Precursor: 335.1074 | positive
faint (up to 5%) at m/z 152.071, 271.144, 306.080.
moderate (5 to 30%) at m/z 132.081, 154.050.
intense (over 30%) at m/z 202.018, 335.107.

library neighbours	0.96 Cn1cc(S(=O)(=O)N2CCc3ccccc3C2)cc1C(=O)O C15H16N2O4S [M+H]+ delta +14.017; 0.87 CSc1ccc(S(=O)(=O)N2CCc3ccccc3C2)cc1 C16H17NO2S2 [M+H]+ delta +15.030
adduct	[M+H]+
candidate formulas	C16H18N2O4S (+4.2 ppm), C15H20ClFO5 (+5.4 ppm), C10H18ClF3N4O3 (-5.5 ppm), C13H22N2O4S2 (-5.9 ppm), C11H16F2N6O2S (-6.7 ppm); 89 CHNOPSFCl formulas within 10 ppm
formula	C16H18N2O4S
rdbe	9
smiles	CCn1cc(S(=O)(=O)N2CCc3ccccc3C2)cc1C(=O)O
instrument	Bruker timsTOF Pro 2
collision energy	20 eV
